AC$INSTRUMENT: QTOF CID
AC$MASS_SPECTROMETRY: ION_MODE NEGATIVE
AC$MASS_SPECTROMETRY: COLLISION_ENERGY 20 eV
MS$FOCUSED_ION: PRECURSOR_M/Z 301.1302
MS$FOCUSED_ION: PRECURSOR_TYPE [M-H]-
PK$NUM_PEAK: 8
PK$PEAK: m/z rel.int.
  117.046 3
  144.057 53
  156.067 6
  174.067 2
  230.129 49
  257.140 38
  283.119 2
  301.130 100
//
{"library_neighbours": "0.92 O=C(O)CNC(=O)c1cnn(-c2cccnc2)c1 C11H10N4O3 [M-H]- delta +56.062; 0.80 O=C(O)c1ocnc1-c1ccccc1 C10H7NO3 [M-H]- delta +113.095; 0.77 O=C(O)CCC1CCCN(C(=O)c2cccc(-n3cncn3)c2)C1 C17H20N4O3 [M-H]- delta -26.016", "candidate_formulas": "C15H18N4O3 (-1.4 ppm), C15H23FO3S (+7.6 ppm), C13H15FN8 (-9.6 ppm); 32 CHNOPSFCl formulas within 10 ppm", "formula": "C15H18N4O3", "fragments": "257.140 C14H17N4O-; 156.067 C7H10NO3-; 144.057 C8H6N3-", "neutral_losses": "CO2 (carbon dioxide) to 257.140", "groups": "carboxylic acid; amide; pyridine; pyrazole", "smiles": "CCC(C)C(NC(=O)c1cnn(-c2cccnc2)c1)C(=O)O"}
